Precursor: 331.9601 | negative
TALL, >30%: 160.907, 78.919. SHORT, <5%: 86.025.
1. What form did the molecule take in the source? [M-H]-
2. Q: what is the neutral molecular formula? C11H12BrNO4S
3. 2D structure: O=C(O)CC1CN(C(=O)c2sccc2Br)CCO1
4. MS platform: Bruker timsTOF Pro 2
5. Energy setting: 40 eV
6. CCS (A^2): 165.6
